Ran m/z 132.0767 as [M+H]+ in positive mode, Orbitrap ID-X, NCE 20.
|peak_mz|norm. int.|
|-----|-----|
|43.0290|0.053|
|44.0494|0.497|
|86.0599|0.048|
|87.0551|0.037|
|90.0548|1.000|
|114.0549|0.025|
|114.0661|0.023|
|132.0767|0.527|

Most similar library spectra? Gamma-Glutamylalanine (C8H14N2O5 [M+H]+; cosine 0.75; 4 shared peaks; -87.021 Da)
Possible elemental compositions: C4H9N3O2 (-0.4 ppm)
Q: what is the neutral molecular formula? C4H9N3O2
Natural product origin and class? Amino acids and Peptides / Small peptides / Aminoacids
Write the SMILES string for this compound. CN(CC(=O)O)C(=N)N
Assigned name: creatine
Name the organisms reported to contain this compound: Homo sapiens, Mus musculus
